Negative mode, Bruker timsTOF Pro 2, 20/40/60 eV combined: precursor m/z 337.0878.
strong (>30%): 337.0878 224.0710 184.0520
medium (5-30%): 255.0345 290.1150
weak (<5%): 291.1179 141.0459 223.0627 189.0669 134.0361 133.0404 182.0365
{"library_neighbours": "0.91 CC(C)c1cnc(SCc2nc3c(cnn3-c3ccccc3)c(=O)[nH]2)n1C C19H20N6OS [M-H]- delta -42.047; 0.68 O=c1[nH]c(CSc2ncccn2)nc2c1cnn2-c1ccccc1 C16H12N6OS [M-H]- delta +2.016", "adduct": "[M-H]-", "formula": "C16H14N6OS", "fragments": "255.0345 C12H7N4OS-; 224.0710 C12H8N4O-; 223.0627 C12H7N4O-", "rdbe": "13", "smiles": "Cn1ccnc1SCc1nc2c(cnn2-c2ccccc2)c(=O)[nH]1"}
